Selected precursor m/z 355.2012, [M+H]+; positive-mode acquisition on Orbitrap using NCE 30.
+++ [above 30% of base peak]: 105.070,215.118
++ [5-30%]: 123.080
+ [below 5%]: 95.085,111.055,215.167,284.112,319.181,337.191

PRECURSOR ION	C21H27N2O3+
FORMULA	C21H26N2O3
GROUPS	amide, alcohol, benzene ring, pyridine
SMILES	Cc1ccc(Cn2cccc(NC(=O)CC3(O)CCCCC3)c2=O)cc1
